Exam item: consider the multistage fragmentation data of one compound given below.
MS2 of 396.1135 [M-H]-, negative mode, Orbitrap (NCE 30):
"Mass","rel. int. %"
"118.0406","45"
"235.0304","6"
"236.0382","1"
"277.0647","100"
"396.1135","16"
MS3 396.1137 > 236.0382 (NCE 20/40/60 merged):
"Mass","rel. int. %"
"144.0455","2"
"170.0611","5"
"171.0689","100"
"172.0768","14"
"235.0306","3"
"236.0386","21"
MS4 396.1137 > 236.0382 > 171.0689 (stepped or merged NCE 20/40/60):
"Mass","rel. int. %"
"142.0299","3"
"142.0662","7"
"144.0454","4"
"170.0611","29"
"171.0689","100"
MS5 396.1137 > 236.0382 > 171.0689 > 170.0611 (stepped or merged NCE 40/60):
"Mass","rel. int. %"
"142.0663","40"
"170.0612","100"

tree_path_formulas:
C19H18N5O3S- -(C8H8N4)-> C11H10NO3S- -(HO2S)-> C11H9NO- -(H)-> C11H8NO-
FORMULA	C19H19N5O3S
SMILES	CC(NS(=O)(=O)c1cc2c3c(c1)CC(=O)N3CCC2)c1nnc2ccccn12
